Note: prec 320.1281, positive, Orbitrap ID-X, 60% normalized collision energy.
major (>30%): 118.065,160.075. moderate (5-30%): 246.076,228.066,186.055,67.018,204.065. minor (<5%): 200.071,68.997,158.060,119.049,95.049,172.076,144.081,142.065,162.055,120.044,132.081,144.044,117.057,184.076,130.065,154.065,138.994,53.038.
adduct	[M+H]+
formula	C20H17NO3
smiles	CC(=O)c1c(O)cc(=O)n(-c2ccccc2)c1-c1ccc(C)cc1
